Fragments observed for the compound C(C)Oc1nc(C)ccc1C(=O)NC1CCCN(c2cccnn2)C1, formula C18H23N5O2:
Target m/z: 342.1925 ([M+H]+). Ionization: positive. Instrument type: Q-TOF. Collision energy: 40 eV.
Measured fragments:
[108.0455,5] <C6H6NO+> / [108.0567,8] <C5H6N3+> / [134.0723,6] <C7H8N3+> / [136.0402,100] <C7H6NO2+> / [162.1037,37] <C9H12N3+> / [164.0713,66] <C9H10NO2+> / [179.1302,9] <C9H15N4+> / [207.1613,5]
